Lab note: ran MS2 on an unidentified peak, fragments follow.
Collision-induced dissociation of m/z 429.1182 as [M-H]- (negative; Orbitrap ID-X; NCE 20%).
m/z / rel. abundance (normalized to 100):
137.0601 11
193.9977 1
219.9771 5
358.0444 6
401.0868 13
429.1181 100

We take [M-H]-, so the intact neutral weighs 429.1182 + 1.0073 = 430.1255 Da.
Formula: C20H22ClF3N2O3, -3.8 ppm, RDBE 9 (one of 125 candidates at 5 ppm).
Interpretation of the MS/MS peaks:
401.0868 C18H17ClF3N2O3-, loss of ethylene (C2H4)
219.9771 C8H2ClF3NO-, loss of C12H19NO2
137.0601 C8H9O2-, loss of C12H12ClF3N2O
The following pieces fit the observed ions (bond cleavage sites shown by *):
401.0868 *Oc1cccc(OCCN(C)C)c1C(=O)Nc1ccc(Cl)c(C(F)(F)F)c1
219.9771 *C(=O)Nc1ccc(Cl)c(C(F)(F)F)c1
137.0601 *Oc1cccc(OCC)c1*
Structure: CCOc1cccc(OCCN(C)C)c1C(=O)Nc1ccc(Cl)c(C(F)(F)F)c1 (C20H22ClF3N2O3).
